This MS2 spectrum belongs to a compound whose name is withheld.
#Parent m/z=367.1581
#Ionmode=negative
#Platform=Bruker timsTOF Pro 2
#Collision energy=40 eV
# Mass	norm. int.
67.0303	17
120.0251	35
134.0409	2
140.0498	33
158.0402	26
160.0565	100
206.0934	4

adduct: [M-H]-
formula: C20H21FN4O2
smiles: n1ccn(CC2CC(O)C(NC(=O)C3(c4cc(F)cc(C#N)c4)CC3)C2)c1
